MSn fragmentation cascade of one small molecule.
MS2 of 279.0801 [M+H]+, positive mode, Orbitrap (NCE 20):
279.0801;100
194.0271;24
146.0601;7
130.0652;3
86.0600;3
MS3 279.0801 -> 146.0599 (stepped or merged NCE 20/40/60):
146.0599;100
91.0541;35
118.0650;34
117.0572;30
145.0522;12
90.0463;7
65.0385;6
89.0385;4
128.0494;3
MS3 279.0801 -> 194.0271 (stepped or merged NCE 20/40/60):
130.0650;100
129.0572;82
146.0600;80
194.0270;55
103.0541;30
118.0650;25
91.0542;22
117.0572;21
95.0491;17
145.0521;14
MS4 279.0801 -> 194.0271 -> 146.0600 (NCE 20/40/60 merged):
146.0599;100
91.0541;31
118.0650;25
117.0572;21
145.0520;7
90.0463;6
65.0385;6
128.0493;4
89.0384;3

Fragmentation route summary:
C13H15N2O3S+ -(C4H7NO)-> C9H8NO2S+ -(OS)-> C9H8NO+
Formula: C13H14N2O3S
Smiles: O=S(=O)(c1cccc2cnccc12)N1CCOCC1
